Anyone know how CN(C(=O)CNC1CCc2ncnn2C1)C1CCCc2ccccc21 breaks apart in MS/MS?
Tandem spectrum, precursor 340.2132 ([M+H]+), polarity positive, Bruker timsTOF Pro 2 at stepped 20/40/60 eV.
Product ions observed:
> 30 %:
131.0859 [C10H11+] / 210.1353 [C9H16N5O+]
5–30 %:
91.0546 [C7H7+] / 116.0624 [C9H8+] / 122.0716 [C6H8N3+] / 129.0701 [C10H9+] / 151.0982 [C7H11N4+]
≤ 5 %:
96.0562 [C4H6N3+] / 115.0547 [C9H7+] / 127.0872 [C6H11N2O+] / 340.2133 [C19H26N5O+]
Collision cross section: 186.6
